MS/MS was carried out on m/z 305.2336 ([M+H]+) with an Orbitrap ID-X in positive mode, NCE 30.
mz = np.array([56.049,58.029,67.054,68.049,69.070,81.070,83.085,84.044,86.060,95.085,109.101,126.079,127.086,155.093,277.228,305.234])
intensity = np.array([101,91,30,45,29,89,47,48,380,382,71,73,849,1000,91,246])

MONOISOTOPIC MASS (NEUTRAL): 304.2263. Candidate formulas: C17H28N4O (0.0 ppm), C14H29FN4O2 (-3.7 ppm), C16H32O5 (+4.4 ppm); 4 CHNOPSFCl formulas within 5 ppm. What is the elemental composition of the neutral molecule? C17H28N4O. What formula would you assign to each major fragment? 155.093 C6H11N4O+, 109.101 C8H13+, 95.085 C7H11+, 86.060 C4H8NO+, 84.044 C4H6NO+, 81.070 C6H9+, 58.029 C2H4NO+, 56.049 C3H6N+. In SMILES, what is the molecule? c1cn(C2COCC2NC2CCC3(CCCCC3)CC2)nn1. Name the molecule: (3R,4S)-N-{spiro[5.5]undecan-3-yl}-4-(1H-1,2,3-triazol-1-yl)oxolan-3-amine.
